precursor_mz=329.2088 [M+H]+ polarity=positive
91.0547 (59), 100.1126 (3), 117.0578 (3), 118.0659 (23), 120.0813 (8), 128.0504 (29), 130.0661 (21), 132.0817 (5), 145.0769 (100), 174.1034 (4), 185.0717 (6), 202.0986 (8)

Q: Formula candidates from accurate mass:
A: C17H24N6O (+1.1 ppm), C22H26F2 (+3.9 ppm), C11H26F2N6O3 (-5.9 ppm), C9H25FN8O4 (+9.9 ppm); 26 CHNOPSFCl formulas within 10 ppm
Q: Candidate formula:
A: C17H24N6O
Q: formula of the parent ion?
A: C17H25N6O+
Q: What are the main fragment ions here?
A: 145.0769 C9H9N2+, 130.0661 C9H8N+, 128.0504 C9H6N+, 118.0659 C8H8N+, 91.0547 C7H7+
Q: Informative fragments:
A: 91.0547 = benzyl/tropylium
Q: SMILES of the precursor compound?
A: CC1CCN(Cc2ccc(CNC(=O)Cn3cnnn3)cc2)CC1
Q: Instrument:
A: Bruker timsTOF Pro 2
Q: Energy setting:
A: 40 eV
Q: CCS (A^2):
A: 170.9
